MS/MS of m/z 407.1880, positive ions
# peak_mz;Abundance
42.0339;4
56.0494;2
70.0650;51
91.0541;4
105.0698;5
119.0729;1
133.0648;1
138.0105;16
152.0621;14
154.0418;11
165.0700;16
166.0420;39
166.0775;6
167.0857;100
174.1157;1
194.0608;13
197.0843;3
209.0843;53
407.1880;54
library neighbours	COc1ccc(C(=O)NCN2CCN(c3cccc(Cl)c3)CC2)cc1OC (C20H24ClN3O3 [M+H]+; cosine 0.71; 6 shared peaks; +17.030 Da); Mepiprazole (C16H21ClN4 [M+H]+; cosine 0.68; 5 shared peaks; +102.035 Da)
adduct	[M+H]+
formula	C25H27ClN2O
fragments	209.0843 C11H14ClN2+; 167.0857 C13H11+; 70.0650 C4H8N+
rdbe	13
groups	alcohol, tertiary amine, aniline nitrogen, benzene ring, piperazine, aryl chloride
smiles	OC(CN1CCN(c2cccc(Cl)c2)CC1)C(c1ccccc1)c1ccccc1
instrument	Orbitrap ID-X
collision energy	NCE 20/45/60 merged
